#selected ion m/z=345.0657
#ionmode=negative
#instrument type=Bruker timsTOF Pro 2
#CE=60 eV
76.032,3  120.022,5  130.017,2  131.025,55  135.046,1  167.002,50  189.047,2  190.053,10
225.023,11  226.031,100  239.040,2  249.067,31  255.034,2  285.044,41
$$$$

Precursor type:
[M-H]-
What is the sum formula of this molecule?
C17H15ClN2O4
Output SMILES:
COC(=O)c1cccc(C(=O)Nc2ccc(Cl)cc2NC(C)=O)c1
Identified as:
methyl 3-[(4-chloro-2-acetamidophenyl)carbamoyl]benzoate
